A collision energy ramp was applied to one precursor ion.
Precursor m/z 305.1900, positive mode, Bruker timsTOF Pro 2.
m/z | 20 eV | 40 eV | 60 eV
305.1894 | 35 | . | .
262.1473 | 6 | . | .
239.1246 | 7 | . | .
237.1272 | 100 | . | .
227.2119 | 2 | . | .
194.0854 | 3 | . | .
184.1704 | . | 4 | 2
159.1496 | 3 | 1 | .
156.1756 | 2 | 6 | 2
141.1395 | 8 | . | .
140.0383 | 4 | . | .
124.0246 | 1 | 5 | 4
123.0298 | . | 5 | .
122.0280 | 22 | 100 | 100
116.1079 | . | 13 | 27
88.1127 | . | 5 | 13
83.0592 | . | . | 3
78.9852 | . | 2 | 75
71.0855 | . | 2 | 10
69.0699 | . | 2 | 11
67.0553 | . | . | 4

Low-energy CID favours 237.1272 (C9H21N2O3S+), whereas high-energy CID favours 122.0280 (C3H8NO2S+).
Question: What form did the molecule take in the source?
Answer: [M+H]+
Question: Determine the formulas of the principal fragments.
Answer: 237.1272 C9H21N2O3S+, 122.0280 C3H8NO2S+, 116.1079 C6H14NO+, 88.1127 C5H14N+, 78.9852 CH3O2S+, 71.0855 C5H11+, 69.0699 C5H9+
Question: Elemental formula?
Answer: C14H28N2O3S
Question: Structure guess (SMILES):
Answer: N(C)(CC(=O)N(CCC(C)C)C1CCCC1)S(C)(=O)=O
Question: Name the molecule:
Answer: N-cyclopentyl-N-(3-methylbutyl)-2-(N-methylmethanesulfonamido)acetamide
